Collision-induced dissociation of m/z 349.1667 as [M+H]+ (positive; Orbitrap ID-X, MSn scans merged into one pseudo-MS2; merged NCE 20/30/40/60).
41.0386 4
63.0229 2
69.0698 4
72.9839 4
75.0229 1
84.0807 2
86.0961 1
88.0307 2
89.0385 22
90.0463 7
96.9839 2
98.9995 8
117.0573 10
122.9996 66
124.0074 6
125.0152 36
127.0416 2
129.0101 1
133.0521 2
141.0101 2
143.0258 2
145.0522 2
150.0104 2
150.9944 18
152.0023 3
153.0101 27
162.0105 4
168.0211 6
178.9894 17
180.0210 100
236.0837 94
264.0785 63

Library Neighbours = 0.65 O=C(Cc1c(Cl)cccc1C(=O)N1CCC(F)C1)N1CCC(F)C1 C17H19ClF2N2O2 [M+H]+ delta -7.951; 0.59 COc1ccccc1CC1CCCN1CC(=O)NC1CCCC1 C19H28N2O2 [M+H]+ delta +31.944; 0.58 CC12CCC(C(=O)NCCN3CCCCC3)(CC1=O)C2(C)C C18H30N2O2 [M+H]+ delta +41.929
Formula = C19H25ClN2O2
Precursor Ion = C19H26ClN2O2+
Fragments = 236.0837 C13H15ClNO+; 180.0210 C9H7ClNO+; 122.9996 C7H4Cl+
Smiles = O=C(Cc1c(Cl)cccc1C(=O)N1CCCCC1)N1CCCCC1
